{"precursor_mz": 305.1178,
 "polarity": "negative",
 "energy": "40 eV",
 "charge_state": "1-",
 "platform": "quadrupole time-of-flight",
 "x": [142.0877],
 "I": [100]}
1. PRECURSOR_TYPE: [M-H]-
2. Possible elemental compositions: C10H16F2N6O3 (-0.4 ppm), C12H22N2O5S (+0.4 ppm), C20H18O3 (-1.7 ppm), C10H21F3N2O3S (+8.4 ppm), C8H13F3N10 (-8.5 ppm); 43 CHNOPSFCl formulas within 10 ppm
3. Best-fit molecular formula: C12H22N2O5S
4. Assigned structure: CC(CNC(=O)N1CCC(C)C(C(=O)O)C1)S(C)(=O)=O
